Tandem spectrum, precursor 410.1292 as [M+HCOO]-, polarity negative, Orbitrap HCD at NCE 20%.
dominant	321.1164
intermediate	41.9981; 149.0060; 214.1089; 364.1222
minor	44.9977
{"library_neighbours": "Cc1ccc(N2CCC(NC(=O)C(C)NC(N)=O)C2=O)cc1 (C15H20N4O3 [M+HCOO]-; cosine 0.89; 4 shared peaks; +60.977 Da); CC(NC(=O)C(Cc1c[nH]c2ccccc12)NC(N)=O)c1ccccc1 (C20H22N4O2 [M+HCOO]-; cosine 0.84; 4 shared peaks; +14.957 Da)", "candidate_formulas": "C19H19N5OS (-0.1 ppm), C11H23N7O3S2 (+1.7 ppm), C11H23F3N3O5P (-4.8 ppm); 41 CHNOPSFCl formulas within 5 ppm", "formula": "C19H19N5OS", "fragments": "364.1222 C19H18N5OS-; 321.1164 C18H17N4S-; 149.0060 C8H5OS-; 41.9981 CNO-", "neutral_losses": "CH2O2 (formic acid from the adduct) to 364.1222", "smiles": "c1ccccc1C(Sc1nc(N(C)C)c(C#N)c(CC)c1C#N)C(N)=O"}
